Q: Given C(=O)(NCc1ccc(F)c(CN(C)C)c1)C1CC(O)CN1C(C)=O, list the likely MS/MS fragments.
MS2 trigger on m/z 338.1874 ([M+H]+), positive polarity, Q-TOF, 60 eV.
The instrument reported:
68.050	21	C4H6N+
77.039	14	C6H5+
86.060	74	C4H8NO+
91.055	5	C7H7+
103.055	27	C8H7+
123.061	100	C8H8F+
131.085	7	C10H11+
138.072	15	C8H9FN+
